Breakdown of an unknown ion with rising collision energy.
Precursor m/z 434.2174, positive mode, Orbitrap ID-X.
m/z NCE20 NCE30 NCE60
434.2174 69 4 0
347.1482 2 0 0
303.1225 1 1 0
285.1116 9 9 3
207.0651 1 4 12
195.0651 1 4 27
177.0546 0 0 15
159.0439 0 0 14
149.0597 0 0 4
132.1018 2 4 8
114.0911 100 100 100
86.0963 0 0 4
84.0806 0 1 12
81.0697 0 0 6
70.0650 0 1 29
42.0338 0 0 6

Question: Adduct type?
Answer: [M+H]+
Question: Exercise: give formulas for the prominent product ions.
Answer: 207.0651 C11H11O4+; 195.0651 C10H11O4+; 177.0546 C10H9O3+; 159.0439 C10H7O2+; 114.0911 C6H12NO+; 84.0806 C5H10N+; 70.0650 C4H8N+
Question: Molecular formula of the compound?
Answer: C23H31NO7
Question: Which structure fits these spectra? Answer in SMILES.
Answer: COc1c(C)c2c(c(O)c1CC=C(C)CCC(=O)OCCN1CCOCC1)C(=O)OC2
Question: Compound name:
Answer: mycophenolate mofetil
